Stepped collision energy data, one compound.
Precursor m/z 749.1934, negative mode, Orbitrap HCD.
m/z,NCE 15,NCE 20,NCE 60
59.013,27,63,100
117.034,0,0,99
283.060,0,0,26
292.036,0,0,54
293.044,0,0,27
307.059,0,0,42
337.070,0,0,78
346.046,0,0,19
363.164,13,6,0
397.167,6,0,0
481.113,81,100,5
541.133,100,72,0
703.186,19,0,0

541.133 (C27H25O12-) rules the low-energy spectrum, and 59.013 (C2H3O2-) rules the high-energy one.
Which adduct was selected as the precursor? [M+HCOO]-. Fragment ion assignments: 703.186 C33H35O17-; 541.133 C27H25O12-; 481.113 C25H21O10-; 346.046 C20H10O6-; 337.070 C19H13O6-; 307.059 C18H11O5-; 293.044 C17H9O5-; 292.036 C17H8O5-. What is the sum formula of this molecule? C33H36O17. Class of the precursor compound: Phenylpropanoids and polyketides > Flavonoids > Flavonoid glycosides. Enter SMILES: COc1c(C2OCC(OC(C)=O)C(OC(C)=O)C2OC(C)=O)c(O)cc2oc(-c3ccc(OC4OC(CO)C(O)C(O)C4O)cc3)cc(=O)c12.
